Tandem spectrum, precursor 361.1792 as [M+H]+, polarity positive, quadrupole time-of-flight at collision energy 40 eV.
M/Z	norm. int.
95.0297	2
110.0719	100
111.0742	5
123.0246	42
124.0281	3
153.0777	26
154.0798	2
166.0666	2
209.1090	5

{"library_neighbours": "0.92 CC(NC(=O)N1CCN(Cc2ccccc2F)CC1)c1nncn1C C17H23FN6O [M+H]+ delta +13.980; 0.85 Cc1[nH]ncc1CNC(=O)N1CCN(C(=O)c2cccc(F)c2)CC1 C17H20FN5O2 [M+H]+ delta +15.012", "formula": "C17H21FN6O2", "fragments": "209.1090 C11H14FN2O+; 153.0777 C6H9N4O+; 123.0246 C7H4FO+", "smiles": "CC(NC(=O)N1CCN(C(=O)c2ccc(F)cc2)CC1)c1ncnn1C"}
